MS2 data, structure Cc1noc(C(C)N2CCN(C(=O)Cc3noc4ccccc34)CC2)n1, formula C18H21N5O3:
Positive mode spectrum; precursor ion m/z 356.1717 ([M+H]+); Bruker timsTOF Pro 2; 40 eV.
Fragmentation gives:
70.066/10 = C4H8N+
83.074/3 = C5H9N+
84.081/3 = C5H10N+
97.077/5 = C5H9N2+
98.084/4 = C5H10N2+
111.069/3
111.092/2 = C6H11N2+
112.100/4 = C6H12N2+
113.108/100 = C6H13N2+
132.045/13 = C8H6NO+
139.087/16 = C7H11N2O+
158.061/3
159.056/6 = C9H7N2O+
160.040/30 = C9H6NO2+
203.082/17 = C11H11N2O2+
229.098/62 = C13H13N2O2+
272.140/87 = C15H18N3O2+
Collision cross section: 183.0
